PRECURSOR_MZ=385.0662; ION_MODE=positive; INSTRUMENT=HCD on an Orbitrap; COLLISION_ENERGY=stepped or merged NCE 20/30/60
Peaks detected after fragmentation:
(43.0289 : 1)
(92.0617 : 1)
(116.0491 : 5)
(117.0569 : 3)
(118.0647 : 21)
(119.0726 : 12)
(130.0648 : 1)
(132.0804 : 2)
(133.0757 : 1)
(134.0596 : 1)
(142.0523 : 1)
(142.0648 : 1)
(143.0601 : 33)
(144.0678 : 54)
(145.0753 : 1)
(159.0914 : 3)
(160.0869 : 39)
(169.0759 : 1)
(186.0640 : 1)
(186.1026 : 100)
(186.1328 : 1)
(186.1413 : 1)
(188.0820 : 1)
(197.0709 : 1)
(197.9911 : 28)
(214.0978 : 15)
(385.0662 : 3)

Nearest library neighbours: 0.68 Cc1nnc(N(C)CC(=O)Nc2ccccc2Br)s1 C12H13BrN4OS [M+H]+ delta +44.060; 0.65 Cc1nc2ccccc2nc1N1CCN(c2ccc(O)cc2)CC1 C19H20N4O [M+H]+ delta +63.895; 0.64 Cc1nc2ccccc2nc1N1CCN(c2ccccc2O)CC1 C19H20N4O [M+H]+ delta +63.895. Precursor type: [M+H]+. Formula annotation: C18H17BrN4O. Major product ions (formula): 214.0978 C12H12N3O+; 197.9911 C8H9BrN+; 186.1026 C11H12N3+; 160.0869 C9H10N3+; 144.0678 C9H8N2+; 143.0601 C9H7N2+; 119.0726 C8H9N+; 118.0647 C8H8N+. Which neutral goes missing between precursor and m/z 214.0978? C6H6BrN. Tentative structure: c1(Br)ccc(NC(C)C(=O)NN=Cc2c[nH]c3ccccc23)cc1.
